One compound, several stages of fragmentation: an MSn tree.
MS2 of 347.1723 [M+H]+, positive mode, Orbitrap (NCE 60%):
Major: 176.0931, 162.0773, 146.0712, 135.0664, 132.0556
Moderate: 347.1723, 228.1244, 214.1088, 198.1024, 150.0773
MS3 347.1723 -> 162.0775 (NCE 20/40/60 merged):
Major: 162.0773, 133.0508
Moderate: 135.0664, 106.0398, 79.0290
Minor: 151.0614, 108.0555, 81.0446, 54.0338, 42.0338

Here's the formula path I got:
C18H19N8+ -(C11H11N3)-> C7H8N5+
{"formula": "C18H18N8", "smiles": "c1(C#N)cccnc1N1CC2CN(c3ncnc4c3ncn4C)CC2C1"}
